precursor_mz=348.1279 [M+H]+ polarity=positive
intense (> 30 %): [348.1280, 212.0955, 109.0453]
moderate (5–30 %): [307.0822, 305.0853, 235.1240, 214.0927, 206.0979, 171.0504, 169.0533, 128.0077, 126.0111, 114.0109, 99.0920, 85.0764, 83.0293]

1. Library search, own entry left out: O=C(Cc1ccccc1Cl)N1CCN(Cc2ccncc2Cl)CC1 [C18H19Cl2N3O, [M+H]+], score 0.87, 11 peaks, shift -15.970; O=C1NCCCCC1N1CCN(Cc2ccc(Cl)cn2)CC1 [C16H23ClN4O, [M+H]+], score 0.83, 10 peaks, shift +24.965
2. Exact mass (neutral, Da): 347.1201
3. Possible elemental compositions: C18H19ClFN3O (+1.6 ppm), C10H25N3O6S2 (+6.2 ppm), C14H23FN3O2PS (-7.6 ppm), C13H21F4NO3S (+8.1 ppm), C8H23Cl2N9S (+9.2 ppm); 68 CHNOPSFCl formulas within 10 ppm
4. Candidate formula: C18H19ClFN3O
5. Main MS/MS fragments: 305.0853 C16H15ClFN2O+, 206.0979 C12H13FNO+, 126.0111 C6H5ClN+, 109.0453 C7H6F+, 85.0764 C4H9N2+
6. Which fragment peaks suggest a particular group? 109.0453 = fluorobenzyl
7. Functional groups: amide, tertiary amine, benzene ring, pyridine, piperazine, aryl fluoride, aryl chloride
8. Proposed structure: O=C(Cc1cccc(F)c1)N1CCN(Cc2ccncc2Cl)CC1
9. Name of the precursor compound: 1-{4-[(3-chloropyridin-4-yl)methyl]piperazin-1-yl}-2-(3-fluorophenyl)ethan-1-one
10. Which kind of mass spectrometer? Bruker timsTOF Pro 2
11. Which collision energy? 20/40/60 eV combined
12. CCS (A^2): 178.4
